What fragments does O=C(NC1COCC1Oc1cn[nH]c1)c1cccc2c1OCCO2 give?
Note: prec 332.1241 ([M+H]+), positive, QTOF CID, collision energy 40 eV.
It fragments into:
moz:107.013 h:7 / moz:107.050 h:3 / moz:135.045 h:3 / moz:163.040 h:100
moz:232.097 h:5
Ion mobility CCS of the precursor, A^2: 169.2
